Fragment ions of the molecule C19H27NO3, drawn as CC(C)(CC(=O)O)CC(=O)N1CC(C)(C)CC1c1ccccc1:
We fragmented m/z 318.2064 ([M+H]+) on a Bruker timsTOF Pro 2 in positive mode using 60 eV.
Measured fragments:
72.0811,12 (C4H10N+);
83.0494,17 (C5H7O+);
91.0548,68 (C7H7+);
105.0705,8 (C8H9+);
115.0550,49 (C9H7+);
117.0706,100 (C9H9+);
129.0704,16 (C10H9+);
131.0861,12 (C10H11+)
